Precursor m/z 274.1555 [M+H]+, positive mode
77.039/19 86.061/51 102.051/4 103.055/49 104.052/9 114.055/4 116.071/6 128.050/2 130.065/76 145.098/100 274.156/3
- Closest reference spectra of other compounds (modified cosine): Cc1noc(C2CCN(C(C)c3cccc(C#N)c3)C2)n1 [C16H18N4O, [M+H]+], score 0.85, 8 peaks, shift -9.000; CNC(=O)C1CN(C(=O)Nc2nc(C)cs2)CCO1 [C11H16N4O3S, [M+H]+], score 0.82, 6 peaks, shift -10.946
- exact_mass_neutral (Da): 273.1477
- Candidate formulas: C8H19N9S (-0.7 ppm), C15H19N3O2 (+1.8 ppm), C12H23ClF3N (+4.1 ppm), C10H19F4N3O (+6.6 ppm), C8H16FN9O (+7.5 ppm); 12 CHNOPSFCl formulas within 10 ppm
- what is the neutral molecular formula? C15H19N3O2
- Candidate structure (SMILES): CNC(=O)C1CN(C(C)c2cccc(C#N)c2)CCO1
- MS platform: Bruker timsTOF Pro 2
- Energy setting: stepped 20/40/60 eV
- CCS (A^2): 172.1
